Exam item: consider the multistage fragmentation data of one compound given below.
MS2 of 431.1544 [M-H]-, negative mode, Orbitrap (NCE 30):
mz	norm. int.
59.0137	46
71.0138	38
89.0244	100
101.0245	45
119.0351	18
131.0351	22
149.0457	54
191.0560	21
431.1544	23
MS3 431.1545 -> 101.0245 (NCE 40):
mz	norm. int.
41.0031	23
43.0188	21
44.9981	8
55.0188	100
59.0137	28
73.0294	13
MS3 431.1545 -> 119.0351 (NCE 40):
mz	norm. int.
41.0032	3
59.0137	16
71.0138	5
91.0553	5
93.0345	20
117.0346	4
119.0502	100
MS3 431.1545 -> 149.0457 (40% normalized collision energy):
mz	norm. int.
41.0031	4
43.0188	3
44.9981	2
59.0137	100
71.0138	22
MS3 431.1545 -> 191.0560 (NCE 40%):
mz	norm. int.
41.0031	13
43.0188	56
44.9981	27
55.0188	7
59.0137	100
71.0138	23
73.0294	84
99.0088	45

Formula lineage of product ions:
C19H27O11- -(C15H22O8)-> C4H5O3-
C19H27O11- -(C15H20O7)-> C4H7O4-
C19H27O11- -(C14H18O6)-> C5H9O5-
C19H27O11- -(C12H16O5)-> C7H11O6-
What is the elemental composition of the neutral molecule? C19H28O11. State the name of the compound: Osmanthuside H. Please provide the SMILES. OCC1(O)COC(OCC2OC(OCCc3ccc(O)cc3)C(O)C(O)C2O)C1O.
